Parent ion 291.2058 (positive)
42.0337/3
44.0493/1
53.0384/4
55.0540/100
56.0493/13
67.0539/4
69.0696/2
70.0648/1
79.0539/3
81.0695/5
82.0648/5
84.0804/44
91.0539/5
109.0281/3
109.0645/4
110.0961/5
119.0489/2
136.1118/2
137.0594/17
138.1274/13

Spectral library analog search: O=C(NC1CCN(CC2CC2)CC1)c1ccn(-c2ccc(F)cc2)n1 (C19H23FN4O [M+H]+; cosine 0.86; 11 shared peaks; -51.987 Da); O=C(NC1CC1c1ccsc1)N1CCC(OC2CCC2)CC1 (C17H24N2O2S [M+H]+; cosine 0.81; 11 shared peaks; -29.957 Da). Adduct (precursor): [M+H]+. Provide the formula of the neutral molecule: C17H26N2O2. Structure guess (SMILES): CC(C)c1ccoc1C(=O)NC1CCN(CC2CC2)CC1. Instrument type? Orbitrap ID-X. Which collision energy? 60% (normalized).
